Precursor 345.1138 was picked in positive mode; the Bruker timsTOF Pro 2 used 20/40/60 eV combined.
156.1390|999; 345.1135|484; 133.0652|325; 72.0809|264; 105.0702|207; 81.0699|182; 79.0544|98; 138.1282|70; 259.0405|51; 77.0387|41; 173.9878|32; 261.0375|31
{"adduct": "[M+H]+", "formula": "C16H22Cl2N2O2", "diagnostic_ions": "77.0387 = phenyl", "smiles": "N(C(=O)C(C)N(C)CC1CCCC1O)c1cc(Cl)ccc1Cl", "name": "N-(2,5-dichlorophenyl)-2-{[(2-hydroxycyclopentyl)methyl](methyl)amino}propanamide"}
